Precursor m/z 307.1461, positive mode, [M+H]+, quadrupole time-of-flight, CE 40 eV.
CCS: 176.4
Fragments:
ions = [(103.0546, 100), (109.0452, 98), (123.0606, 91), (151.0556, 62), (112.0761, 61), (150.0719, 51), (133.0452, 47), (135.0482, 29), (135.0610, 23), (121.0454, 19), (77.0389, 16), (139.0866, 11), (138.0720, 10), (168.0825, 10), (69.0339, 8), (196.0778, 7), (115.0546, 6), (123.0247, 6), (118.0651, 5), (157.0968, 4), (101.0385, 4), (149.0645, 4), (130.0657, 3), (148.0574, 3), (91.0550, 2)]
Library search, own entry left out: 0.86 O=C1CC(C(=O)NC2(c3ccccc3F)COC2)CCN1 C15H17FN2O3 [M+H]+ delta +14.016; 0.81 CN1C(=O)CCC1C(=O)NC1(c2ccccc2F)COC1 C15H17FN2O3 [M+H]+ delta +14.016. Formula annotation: C16H19FN2O3. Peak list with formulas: 123.0606 C8H8F+; 109.0452 C7H6F+; 103.0546 C8H7+. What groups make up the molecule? amide; lactam; benzene ring; aryl fluoride. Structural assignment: CC1CC(=O)NC(C(=O)NC2(c3ccccc3F)COC2)C1.
